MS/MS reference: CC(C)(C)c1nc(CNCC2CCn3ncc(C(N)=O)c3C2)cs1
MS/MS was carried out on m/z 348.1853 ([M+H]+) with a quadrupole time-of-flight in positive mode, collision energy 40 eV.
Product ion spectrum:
- 70.995[5]
- 98.006[47]
- 112.022[5]
- 135.092[2]
- 142.069[4]
- 154.069[100]
- 156.071[8]
- 161.071[11]
- 163.087[4]
- 169.080[3]
- 176.082[5]
- 178.098[5]
- 183.095[5]
- 190.098[4]
- 274.137[14]
- 285.170[3]
- 297.170[3]
- 302.132[6]
- 305.179[5]
- 331.159[13]
